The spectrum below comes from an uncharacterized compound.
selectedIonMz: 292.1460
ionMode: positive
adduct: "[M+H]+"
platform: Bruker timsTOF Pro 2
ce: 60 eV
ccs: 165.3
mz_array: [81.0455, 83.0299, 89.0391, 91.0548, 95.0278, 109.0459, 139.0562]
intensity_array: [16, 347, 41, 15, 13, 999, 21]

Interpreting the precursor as [M+H]+ gives M = 292.1460 - 1.0073, i.e. 291.1387 Da.
Accurate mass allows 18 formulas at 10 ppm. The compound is C15H18FN3O2 (+1.4 ppm, 8 rings plus double bonds).
Annotated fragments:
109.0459 C7H6F+, loss of C8H13N3O2; fluorobenzyl
89.0391 C7H5+, loss of C8H14FN3O2
83.0299 C5H4F+, loss of C10H15N3O2
Substructures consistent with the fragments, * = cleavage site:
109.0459 *Cc1cc(F)ccc1*
It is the C15H18FN3O2 compound drawn as COc1ccc(F)cc1CNC1CCOC1c1ccn[nH]1.
